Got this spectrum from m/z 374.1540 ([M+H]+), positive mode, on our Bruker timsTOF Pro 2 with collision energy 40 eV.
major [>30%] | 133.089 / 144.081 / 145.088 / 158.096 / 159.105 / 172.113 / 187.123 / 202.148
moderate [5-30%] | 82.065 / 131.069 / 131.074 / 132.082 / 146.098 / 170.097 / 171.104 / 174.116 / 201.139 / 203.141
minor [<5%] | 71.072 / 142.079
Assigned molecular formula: C19H23N3O3S
Q: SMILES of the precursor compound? COc1ccc(S(=O)(=O)N2c3ccc(C)cc3C3CN(C)CCC32)cn1
Give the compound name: 5-({2,8-dimethyl-1H,2H,3H,4H,4aH,5H,9bH-pyrido[4,3-b]indol-5-yl}sulfonyl)-2-methoxypyridine
